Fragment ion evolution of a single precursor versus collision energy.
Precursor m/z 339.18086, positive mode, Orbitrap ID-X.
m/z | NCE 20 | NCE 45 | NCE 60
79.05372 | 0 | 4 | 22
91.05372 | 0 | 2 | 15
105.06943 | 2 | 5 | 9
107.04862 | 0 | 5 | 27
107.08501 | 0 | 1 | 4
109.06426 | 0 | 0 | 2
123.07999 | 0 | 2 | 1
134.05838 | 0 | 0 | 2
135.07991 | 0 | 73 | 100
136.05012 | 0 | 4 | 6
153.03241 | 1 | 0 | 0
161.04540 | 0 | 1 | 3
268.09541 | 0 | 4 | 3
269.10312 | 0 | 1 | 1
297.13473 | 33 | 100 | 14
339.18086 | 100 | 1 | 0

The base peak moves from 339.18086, C19H23N4O2+, at the lowest energy to 135.07991, C9H11O+, at the highest.
- Which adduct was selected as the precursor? [M+H]+
- Which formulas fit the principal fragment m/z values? 297.13473 C16H17N4O2+; 135.07991 C9H11O+; 107.04862 C7H7O+; 91.05372 C7H7+; 79.05372 C6H7+
- Neutral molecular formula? C19H22N4O2
- Inferred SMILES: CCOc1cccc(CNc2nc3ccncc3n(C(C)C)c2=O)c1
- Compound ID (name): 2-{[(3-ETHOXYPHENYL)METHYL]AMINO}-4-(PROPAN-2-YL)-3H,4H-PYRIDO[3,4-B]PYRAZIN-3-ONE
